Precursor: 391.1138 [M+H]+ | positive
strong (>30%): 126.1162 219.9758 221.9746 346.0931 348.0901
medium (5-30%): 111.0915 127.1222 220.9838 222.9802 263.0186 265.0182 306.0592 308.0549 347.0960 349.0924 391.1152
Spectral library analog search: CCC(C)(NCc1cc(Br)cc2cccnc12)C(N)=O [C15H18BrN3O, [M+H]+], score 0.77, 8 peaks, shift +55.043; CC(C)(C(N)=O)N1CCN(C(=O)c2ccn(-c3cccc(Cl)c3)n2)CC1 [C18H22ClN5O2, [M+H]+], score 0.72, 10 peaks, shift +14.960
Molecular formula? C18H23BrN4O
SMILES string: CC(C)(C(N)=O)N1CCN(Cc2cc(Br)cc3cccnc23)CC1
Instrument: Bruker timsTOF Pro 2
Which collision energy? 40 eV
CCS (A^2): 185.7
